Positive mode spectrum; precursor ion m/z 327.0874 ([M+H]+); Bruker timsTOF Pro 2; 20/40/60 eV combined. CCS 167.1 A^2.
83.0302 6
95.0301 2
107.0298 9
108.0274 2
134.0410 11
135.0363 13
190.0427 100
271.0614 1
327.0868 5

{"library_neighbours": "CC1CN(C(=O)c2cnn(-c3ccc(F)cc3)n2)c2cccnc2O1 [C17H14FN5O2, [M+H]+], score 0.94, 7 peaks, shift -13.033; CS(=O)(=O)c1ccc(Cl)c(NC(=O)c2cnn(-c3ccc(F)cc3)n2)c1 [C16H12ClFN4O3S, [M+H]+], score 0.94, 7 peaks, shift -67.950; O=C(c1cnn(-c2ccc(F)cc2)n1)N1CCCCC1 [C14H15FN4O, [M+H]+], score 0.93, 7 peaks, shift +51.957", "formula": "C14H10F4N4O", "rdbe": "10", "smiles": "Fc1ccc(-n2ncc(C(=O)N(CC#C)CC(F)(F)F)n2)cc1"}
